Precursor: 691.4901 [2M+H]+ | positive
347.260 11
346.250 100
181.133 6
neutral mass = 345.2416
formula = C20H31N3O2
smiles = COc1ccc(C)cc1CCNC(=O)N1CCC2(CCCN(C)C2)C1
name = N-[2-(2-methoxy-5-methylphenyl)ethyl]-7-methyl-2,7-diazaspiro[4.5]decane-2-carboxamide
instrument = Bruker timsTOF Pro 2
collision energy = 40 eV
ccs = 257.9
